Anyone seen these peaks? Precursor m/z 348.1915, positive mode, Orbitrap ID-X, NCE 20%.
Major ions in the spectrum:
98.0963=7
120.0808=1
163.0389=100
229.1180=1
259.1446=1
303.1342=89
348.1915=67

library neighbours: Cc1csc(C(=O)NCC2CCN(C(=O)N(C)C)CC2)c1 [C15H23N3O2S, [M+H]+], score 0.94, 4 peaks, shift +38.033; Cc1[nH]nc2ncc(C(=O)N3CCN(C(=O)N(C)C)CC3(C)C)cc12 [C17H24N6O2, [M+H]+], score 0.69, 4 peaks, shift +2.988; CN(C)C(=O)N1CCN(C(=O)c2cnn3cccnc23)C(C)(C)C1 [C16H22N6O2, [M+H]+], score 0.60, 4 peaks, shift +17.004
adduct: [M+H]+
candidate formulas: C18H25N3O4 (-0.8 ppm), C14H29F3NO3P (+1.5 ppm), C13H26ClN7O2 (+1.6 ppm); 20 CHNOPSFCl formulas within 5 ppm
formula: C18H25N3O4
precursor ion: C18H26N3O4+
groups: amide; urea; benzene ring; piperidine
smiles: CN(C)C(=O)N1CCC(CNC(=O)c2cccc3c2OCCO3)CC1
